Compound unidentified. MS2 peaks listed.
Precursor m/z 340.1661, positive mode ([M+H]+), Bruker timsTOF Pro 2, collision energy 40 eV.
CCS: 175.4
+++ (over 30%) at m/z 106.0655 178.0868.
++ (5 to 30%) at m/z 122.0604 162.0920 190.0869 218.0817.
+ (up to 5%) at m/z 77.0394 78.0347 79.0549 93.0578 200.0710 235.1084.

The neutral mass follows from [M+H]+ as 340.1661 - 1.0073 = 339.1588 Da.
Accurate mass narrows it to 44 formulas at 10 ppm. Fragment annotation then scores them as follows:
C19H21N3O3 +1.6 ppm, 95%
C9H19F2N9O3 +2.7 ppm, 95%
C17H26NO4P -3.3 ppm, 95%
C13H22N7O2P +4.6 ppm, 95%
Parsimony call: C19H21N3O3 (+1.6 ppm, RDBE 11) beats C9H19F2N9O3, which covers the fragments equally but needs more heteroatom kinds.
Diagnostic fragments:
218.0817 C12H12NO3+, loss of C7H10N2
190.0869 C11H12NO2+, loss of C8H10N2O
178.0868 C10H12NO2+, loss of C9H10N2O
162.0920 C10H12NO+, loss of C9H10N2O2
122.0604 C7H8NO+, loss of C12H14N2O2
106.0655 C7H8N+, loss of C12H14N2O3
78.0347 C5H4N+, loss of C14H18N2O3
Proposed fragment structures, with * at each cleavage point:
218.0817 *C(=O)COc1cccc(N2CCCC2=O)c1
190.0869 *COc1cccc(N2CCCC2=O)c1
178.0868 *Oc1cccc(N2CCCC2=O)c1
162.0920 *c1cccc(N2CCCC2=O)c1
These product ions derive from CC(NC(=O)COc1cccc(N2CCCC2=O)c1)c1cccnc1, molecular formula C19H21N3O3.
